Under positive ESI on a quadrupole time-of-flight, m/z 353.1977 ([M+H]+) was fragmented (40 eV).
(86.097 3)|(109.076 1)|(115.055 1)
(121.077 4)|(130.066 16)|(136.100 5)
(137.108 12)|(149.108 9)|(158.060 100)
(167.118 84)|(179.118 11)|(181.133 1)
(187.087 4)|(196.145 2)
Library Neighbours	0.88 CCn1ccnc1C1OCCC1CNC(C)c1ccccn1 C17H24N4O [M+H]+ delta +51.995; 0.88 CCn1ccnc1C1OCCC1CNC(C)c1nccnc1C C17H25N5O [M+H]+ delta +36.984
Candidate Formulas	C20H24N4O2 (+1.4 ppm), C10H25FN10OS (-3.8 ppm), C19H28O6 (+5.2 ppm); 40 CHNOPSFCl formulas within 10 ppm
Formula	C20H24N4O2
Fragments	179.118 C10H15N2O+; 167.118 C9H15N2O+; 158.060 C10H8NO+; 137.108 C8H13N2+; 130.066 C9H8N+
Smiles	CCn1ccnc1C1OCCC1CNCc1cc2ccccc2nc1O
